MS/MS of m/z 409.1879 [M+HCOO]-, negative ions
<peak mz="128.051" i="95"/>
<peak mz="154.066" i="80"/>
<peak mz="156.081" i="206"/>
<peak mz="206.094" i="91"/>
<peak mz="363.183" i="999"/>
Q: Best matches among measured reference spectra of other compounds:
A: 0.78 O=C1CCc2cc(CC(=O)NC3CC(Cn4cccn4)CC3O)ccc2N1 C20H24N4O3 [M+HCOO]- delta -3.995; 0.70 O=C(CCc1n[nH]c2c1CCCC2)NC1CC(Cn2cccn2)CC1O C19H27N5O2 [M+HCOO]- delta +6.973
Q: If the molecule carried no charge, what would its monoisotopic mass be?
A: 364.1899
Q: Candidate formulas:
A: C21H24N4O2 (-0.6 ppm), C16H24F4N4O (+2.9 ppm), C14H21FN10O (+3.6 ppm), C19H23F3N4 (+6.1 ppm); 47 CHNOPSFCl formulas within 10 ppm
Q: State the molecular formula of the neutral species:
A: C21H24N4O2
Q: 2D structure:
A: N#Cc1cccc(C2(C(=O)NC3CC(Cn4ccnc4)CC3O)CCC2)c1
Q: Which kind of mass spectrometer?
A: Bruker timsTOF Pro 2
Q: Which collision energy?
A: stepped 20/40/60 eV
Q: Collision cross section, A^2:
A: 285.8
